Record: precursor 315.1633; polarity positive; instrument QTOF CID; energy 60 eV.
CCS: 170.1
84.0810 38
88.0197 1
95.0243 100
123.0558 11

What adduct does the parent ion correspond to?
[M+H]+
Possible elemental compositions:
C13H27FO5S (-1.0 ppm), C14H20F2N4O2 (+1.9 ppm), C9H21ClF2N8 (+4.6 ppm); 32 CHNOPSFCl formulas within 10 ppm
MolecularFormula:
C14H20F2N4O2
Fragment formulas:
123.0558 C6H7N2O+, 95.0243 C4H3N2O+, 84.0810 C5H10N+
Identify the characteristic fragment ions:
84.0810 = tetrahydropyridinium (piperidine type)
Substructure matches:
amide, piperidine, pyrazole
Structure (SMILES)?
CCn1nccc1C(=O)N1CCCCC1C(=O)NCC(F)F
